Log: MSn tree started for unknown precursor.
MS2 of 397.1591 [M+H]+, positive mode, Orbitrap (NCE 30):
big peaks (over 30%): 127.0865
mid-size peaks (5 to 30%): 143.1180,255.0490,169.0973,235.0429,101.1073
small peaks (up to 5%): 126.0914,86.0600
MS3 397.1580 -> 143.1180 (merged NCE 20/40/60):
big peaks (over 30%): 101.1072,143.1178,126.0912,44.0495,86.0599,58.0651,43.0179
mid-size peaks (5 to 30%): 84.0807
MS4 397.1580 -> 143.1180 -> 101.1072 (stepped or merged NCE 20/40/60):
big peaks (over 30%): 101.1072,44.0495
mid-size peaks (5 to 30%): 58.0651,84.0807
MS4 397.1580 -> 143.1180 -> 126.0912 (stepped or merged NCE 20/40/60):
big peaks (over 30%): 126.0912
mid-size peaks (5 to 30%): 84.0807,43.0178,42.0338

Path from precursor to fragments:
C17H20F3N6O2+ -(C10H5F3N4O)-> C7H15N2O+ -(C2H2O)-> C5H13N2+
C17H20F3N6O2+ -(C10H5F3N4O)-> C7H15N2O+ -(H3N)-> C7H12NO+
- What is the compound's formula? C17H19F3N6O2
- Assigned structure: CC(=O)N1CCN(C(=O)Nc2ccn(-c3ncccc3C(F)(F)F)n2)C(C)C1
